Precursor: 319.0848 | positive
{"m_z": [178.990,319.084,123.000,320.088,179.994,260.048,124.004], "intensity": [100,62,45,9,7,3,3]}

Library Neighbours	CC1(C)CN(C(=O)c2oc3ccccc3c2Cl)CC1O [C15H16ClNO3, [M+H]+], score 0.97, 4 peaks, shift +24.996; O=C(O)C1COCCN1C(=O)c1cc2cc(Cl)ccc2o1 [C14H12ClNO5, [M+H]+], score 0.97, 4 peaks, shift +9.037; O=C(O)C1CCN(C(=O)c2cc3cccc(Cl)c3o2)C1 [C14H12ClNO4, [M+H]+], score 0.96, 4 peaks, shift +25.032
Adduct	[M+H]+
Candidate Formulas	C8H17Cl2FN6O2 (+0.4 ppm), C15H7FN8 (-0.8 ppm), C16H15ClN2O3 (+1.3 ppm), C9H11F5N4O3 (+7.5 ppm); 76 CHNOPSFCl formulas within 10 ppm
Formula	C16H15ClN2O3
Precursor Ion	C16H16ClN2O3+
Smiles	O=C1CCC2(CCN(C(=O)c3oc4ccccc4c3Cl)C2)N1
Instrument	Bruker timsTOF Pro 2
Collision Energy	20/40/60 eV combined
Ccs	173.9
